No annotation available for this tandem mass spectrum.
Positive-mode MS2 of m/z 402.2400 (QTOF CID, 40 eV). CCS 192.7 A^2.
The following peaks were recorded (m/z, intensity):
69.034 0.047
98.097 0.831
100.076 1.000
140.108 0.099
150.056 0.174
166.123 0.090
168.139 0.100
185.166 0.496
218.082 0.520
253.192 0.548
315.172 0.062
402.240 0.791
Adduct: [M+H]+
Neutral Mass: 401.2315
Precursor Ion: C22H32N3O4+
Fragments: 253.192 C14H25N2O2+, 218.082 C12H12NO3+, 185.166 C10H21N2O+, 168.139 C10H18NO+, 150.056 C8H8NO2+, 140.108 C8H14NO+, 100.076 C5H10NO+, 98.097 C6H12N+
Diagnostic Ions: 100.076 = methylene-morpholinium
Formula: C22H31N3O4
Rdbe: 9
Groups: amide, methoxy, tertiary amine, nitrile, benzene ring, piperidine, morpholine
Smiles: COc1cc(C#N)ccc1OCCCC(=O)N1CCCC(CN2CCOCC2)C1
